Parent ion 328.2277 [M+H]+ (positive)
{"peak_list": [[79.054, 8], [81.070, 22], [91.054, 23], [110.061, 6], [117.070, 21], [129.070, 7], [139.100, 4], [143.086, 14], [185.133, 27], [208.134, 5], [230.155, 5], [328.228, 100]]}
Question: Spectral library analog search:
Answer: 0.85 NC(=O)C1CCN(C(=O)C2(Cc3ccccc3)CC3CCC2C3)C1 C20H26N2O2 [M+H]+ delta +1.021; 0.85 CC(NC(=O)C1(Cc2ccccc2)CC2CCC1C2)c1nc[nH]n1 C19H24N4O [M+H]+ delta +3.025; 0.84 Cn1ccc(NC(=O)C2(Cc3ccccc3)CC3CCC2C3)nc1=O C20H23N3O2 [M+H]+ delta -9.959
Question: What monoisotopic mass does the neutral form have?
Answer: 327.2198
Question: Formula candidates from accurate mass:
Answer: C13H31ClFN5O (+0.9 ppm), C21H29NO2 (+1.8 ppm), C16H29F4NO (+5.8 ppm), C14H26FN7O (+6.5 ppm); 16 CHNOPSFCl formulas within 10 ppm
Question: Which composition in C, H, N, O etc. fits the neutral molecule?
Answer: C21H29NO2
Question: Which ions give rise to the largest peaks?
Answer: 185.133 C14H17+, 117.070 C9H9+, 91.054 C7H7+, 81.070 C6H9+, 79.054 C6H7+
Question: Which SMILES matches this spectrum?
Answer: O=C(NC1CCC(O)CC1)C1(Cc2ccccc2)CC2CCC1C2
Question: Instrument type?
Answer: Bruker timsTOF Pro 2
Question: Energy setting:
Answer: 20/40/60 eV combined
Question: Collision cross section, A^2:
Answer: 179.3
